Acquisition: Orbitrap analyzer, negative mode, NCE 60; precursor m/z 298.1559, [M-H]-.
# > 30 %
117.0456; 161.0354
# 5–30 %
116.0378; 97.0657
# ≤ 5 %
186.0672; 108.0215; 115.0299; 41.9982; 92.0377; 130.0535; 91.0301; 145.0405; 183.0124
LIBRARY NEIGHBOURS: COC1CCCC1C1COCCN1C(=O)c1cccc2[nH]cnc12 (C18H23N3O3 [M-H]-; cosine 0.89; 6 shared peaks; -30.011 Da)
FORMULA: C17H21N3O2
DIAGNOSTIC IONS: 41.9982 = cyanate
SMILES: O=C(c1cccc2[nH]cnc12)N1CCOCC2(CCCC2)C1
